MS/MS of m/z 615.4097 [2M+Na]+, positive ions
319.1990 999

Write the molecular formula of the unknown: C16H28N2O3
Equivalents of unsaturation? 4
Which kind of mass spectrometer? Bruker timsTOF Pro 2
Energy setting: 20/40/60 eV combined
